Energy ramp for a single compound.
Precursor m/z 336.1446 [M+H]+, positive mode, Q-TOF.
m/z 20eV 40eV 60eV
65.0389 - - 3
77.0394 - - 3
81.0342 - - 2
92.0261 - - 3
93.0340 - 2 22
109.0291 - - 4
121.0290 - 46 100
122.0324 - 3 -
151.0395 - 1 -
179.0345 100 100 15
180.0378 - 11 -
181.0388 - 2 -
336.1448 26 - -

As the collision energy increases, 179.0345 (C9H7O4+) gives way to 121.0290 (C7H5O2+) as the dominant ion.
Fragments	179.0345 C9H7O4+; 121.0290 C7H5O2+; 93.0340 C6H5O+
Formula	C17H21NO6
Smiles	O=C(O)COc1ccc(C(=O)N2CCOCC2C2CCCO2)cc1
Name	2-{4-[3-(oxolan-2-yl)morpholine-4-carbonyl]phenoxy}acetic acid
